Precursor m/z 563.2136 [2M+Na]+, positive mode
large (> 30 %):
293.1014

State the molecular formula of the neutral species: C14H14N4O2. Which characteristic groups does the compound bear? benzene ring, imidazole. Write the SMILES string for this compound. Cn1c(=O)n(Cc2noc(C3CC3)n2)c2ccccc21. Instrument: Bruker timsTOF Pro 2. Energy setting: 40 eV. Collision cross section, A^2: 225.7.
